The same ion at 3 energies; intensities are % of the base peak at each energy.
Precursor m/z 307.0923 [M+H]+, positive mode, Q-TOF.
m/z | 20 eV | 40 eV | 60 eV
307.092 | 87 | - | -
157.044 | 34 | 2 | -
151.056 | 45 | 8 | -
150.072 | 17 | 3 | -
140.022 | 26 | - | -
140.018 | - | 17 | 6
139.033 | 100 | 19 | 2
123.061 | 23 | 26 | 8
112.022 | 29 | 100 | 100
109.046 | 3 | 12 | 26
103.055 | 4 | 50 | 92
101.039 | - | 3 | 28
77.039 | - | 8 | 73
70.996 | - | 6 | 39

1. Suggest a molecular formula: C15H15FN2O2S
2. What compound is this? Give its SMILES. Cc1nc(CC(=O)NC2(c3ccccc3F)COC2)cs1
